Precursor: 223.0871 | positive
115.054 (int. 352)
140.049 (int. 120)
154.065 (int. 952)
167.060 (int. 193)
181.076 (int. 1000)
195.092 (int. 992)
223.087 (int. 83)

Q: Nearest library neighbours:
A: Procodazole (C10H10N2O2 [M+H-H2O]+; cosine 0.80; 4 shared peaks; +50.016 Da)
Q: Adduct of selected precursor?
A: [M+H-H2O]+
Q: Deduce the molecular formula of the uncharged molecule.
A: C14H12N2O2
Q: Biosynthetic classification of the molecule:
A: Alkaloids > Tryptophan alkaloids > Carboline alkaloids
Q: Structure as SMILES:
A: C(Cc1nccc2c1[nH]c1ccccc12)C(=O)O
Q: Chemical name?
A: 3-(9H-pyrido(3,4-b)indol-1-yl)propanoic acid
Q: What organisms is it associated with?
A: Picrasma quassioides, Eurycoma longifolia, Aerva lanata, among others
Q: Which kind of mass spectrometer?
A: Orbitrap ID-X
Q: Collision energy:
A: NCE 60
